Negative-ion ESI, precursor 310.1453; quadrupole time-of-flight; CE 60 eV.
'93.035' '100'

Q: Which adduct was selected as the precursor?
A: [M-H]-
Q: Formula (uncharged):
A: C19H21NO3
Q: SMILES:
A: O=C(O)c1ccccc1OCCN1CCC(c2ccccc2)C1
Q: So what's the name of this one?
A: 2-[2-(3-phenylpyrrolidin-1-yl)ethoxy]benzoic acid
